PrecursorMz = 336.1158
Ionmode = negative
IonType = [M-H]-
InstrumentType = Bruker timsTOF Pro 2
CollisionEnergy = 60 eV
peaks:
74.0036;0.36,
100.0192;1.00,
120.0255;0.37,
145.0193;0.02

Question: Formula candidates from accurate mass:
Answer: C19H16FN3O2 (+1.3 ppm), C10H22ClF2N3O5 (+4.4 ppm), C15H25Cl2NO3 (+5.7 ppm), C9H20ClN9OS (+9.1 ppm); 58 CHNOPSFCl formulas within 10 ppm
Question: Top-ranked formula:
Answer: C19H16FN3O2
Question: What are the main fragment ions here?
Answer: 120.0255 C7H3FN-, 100.0192 C7H2N-
Question: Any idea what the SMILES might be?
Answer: N#Cc1cc(C(=O)NC2CCC(=O)NC2c2ccccc2)ccc1F
